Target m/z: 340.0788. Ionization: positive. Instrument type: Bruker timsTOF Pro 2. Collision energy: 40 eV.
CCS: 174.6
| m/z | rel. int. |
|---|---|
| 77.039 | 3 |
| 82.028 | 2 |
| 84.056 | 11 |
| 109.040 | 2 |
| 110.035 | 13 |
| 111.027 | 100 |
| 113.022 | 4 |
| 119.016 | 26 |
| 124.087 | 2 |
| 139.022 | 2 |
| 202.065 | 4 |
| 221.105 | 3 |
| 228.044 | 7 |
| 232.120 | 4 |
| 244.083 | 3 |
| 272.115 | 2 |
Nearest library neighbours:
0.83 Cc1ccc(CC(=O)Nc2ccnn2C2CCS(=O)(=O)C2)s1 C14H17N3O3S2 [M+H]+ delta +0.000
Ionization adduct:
[M+H]+
Formula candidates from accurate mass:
C14H17N3O3S2 (+1.2 ppm), C7H14F4N5O4P (-1.3 ppm), C11H18FN3O4S2 (-2.2 ppm), C9H17F4N3O2S2 (+5.0 ppm), C10H17ClF3NO6 (+5.5 ppm); 91 CHNOPSFCl formulas within 10 ppm
Suggest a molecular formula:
C14H17N3O3S2
Fragment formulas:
119.016 C4H7O2S+, 111.027 C6H7S+, 110.035 C4H4N3O+
What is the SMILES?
CC(C(=O)Nc1ccnn1C1CCS(=O)(=O)C1)c1cccs1
